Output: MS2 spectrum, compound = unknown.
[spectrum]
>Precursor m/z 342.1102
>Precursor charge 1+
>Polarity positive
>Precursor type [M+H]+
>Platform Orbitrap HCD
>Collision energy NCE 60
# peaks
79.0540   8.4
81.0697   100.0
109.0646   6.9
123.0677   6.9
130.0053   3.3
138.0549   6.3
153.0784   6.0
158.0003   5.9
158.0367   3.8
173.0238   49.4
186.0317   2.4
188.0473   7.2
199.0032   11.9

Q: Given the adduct [M+H]+, what is the neutral mass? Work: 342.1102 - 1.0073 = 341.1029 Da.
Within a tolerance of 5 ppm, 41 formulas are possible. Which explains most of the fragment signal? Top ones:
C16H20ClNO5 -0.2 ppm, 100%
C14H16FN3O6 +1.8 ppm, 100%
C10H21ClN5O4P +2.8 ppm, 100%
C10H15N9O3S +3.1 ppm, 100%
C9H17ClFN7O4 +4.3 ppm, 100%
Same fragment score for C16H20ClNO5 and C14H16FN3O6; reported formula C16H20ClNO5 (error -0.2 ppm, RDBE 7).
Top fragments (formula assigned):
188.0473 C8H11ClNO2+, loss of C8H10O3
173.0238 C10H5O3+, loss of C6H16ClNO2
138.0549 C7H8NO2+, loss of C9H13ClO3
123.0677 C7H9NO+, loss of C9H12ClO4
109.0646 C7H9O+, loss of C9H12ClNO4
81.0697 C6H9+, loss of C10H12ClNO5
79.0540 C6H7+, loss of C10H14ClNO5
Fragment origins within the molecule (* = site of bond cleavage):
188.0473 *Nc1cc(OC)c(Cl)cc1OC
123.0677 *NC(=O)C1CCCCC1*
81.0697 *C1CCCCC1*
79.0540 *C1CCCCC1*
Record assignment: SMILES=COc1cc(NC(=O)C2CCCCC2C(=O)O)c(OC)cc1Cl; formula=C16H20ClNO5
